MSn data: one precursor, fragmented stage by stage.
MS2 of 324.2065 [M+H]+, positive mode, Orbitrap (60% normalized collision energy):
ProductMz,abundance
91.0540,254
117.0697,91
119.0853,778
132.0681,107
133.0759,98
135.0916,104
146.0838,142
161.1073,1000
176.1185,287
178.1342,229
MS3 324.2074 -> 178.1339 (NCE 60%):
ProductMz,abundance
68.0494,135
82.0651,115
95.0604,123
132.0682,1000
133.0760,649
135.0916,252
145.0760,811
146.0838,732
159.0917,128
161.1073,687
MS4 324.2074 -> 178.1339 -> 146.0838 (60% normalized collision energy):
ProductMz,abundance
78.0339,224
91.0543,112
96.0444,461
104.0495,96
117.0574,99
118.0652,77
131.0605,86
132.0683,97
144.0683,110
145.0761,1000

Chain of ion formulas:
C20H26N3O+ -(C10H10O)-> C10H16N3+ -(CH6N)-> C9H10N2+
FORMULA: C20H25N3O
SMILES: CCc1ccc(CC(=O)N2CCC(c3nccc(C)n3)CC2)cc1
NAME: 2-(4-ethylphenyl)-1-[4-(4-methylpyrimidin-2-yl)piperidin-1-yl]ethan-1-one
